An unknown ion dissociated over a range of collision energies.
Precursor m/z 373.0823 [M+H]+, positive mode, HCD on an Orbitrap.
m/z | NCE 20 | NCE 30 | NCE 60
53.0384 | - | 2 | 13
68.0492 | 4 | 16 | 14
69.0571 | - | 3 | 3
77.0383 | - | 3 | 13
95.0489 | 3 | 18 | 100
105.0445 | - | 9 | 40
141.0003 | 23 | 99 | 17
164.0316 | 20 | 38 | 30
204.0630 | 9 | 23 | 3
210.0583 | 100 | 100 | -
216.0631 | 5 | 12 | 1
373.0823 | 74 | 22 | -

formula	C16H15F3N2O3S
smiles	O=S(=O)(c1ccccc1)N1CCC(Oc2cc(C(F)(F)F)ccn2)C1
